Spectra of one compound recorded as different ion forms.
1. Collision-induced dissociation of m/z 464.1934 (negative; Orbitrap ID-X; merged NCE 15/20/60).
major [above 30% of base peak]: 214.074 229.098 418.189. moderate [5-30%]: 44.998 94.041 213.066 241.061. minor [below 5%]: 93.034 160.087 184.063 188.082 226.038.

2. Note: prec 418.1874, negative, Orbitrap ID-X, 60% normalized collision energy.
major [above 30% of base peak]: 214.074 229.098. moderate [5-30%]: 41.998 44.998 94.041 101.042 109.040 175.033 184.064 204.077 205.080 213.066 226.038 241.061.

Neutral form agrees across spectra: 419.1952 from 464.1934 as [M+HCOO]-; 419.1947 from 418.1874 as [M-H]-.
FORMULA	C23H25N5O3
FRAGMENTS	from the [M+HCOO]- precursor, 418.189 C23H24N5O3-; 241.061 C13H9N2O3-; 229.098 C13H13N2O2-; 213.066 C12H9N2O2-; 94.041 C4H4N3-
SMILES	COc1cc(OC)cc(-c2cccc(NC(=O)C3CCN(c4cnccn4)CC3)n2)c1
